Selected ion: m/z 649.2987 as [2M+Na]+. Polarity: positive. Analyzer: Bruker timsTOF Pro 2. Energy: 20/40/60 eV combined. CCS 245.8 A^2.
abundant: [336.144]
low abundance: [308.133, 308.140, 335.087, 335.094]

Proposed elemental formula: C16H19N5O2. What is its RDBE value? 10.
